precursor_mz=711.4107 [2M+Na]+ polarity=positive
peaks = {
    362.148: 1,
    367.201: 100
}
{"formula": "C20H28N2O3", "instrument": "Bruker timsTOF Pro 2", "collision_energy": "40 eV", "ccs": "262.8"}
